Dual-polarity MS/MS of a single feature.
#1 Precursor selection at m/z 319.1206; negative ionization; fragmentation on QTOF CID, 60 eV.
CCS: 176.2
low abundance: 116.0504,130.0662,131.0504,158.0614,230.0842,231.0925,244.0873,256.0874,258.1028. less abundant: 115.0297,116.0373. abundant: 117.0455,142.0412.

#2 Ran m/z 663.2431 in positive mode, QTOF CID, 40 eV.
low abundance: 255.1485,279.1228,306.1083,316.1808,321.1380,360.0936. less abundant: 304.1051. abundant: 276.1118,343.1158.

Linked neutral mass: 320.1279 from 319.1206 as [M-H]-, 320.1269 from 663.2431 as [2M+Na]+
Formula:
C18H16N4O2
Assigned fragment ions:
from the [2M+Na]+ precursor, 343.1158 C18H16N4NaO2+
Which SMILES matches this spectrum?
NC(=O)C1Cc2ccccc2CN1C(=O)c1ccc2cc[nH]c2n1
